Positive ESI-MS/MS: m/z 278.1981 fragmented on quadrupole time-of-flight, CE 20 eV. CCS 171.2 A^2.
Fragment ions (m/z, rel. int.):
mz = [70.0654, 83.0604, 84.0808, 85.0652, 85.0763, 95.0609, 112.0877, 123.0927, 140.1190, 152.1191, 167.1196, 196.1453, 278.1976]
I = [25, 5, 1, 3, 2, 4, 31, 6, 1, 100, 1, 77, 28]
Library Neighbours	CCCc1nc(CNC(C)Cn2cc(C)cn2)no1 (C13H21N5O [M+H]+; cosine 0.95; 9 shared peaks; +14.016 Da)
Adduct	[M+H]+
Formula	C14H23N5O
Precursor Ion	C14H24N5O+
Groups	secondary amine, pyrazole
Smiles	CCCCc1nc(CNC(C)Cn2cc(C)cn2)no1
